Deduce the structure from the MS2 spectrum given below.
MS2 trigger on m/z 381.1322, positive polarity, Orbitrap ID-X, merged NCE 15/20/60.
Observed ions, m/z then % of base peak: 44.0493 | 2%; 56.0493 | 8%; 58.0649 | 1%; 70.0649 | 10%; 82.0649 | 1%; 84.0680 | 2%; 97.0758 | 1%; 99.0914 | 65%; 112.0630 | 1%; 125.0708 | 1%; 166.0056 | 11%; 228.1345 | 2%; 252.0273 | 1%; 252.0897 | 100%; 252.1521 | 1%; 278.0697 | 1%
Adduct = [M+H]+
Formula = C17H21ClN4O4
Smiles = CCOC(=O)CNC(=O)N1CCN(Cc2nc3ccc(Cl)cc3o2)CC1
Name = ETHYL 2-({4-[(6-CHLORO-1,3-BENZOXAZOL-2-YL)METHYL]PIPERAZINE-1-CARBONYL}AMINO)ACETATE
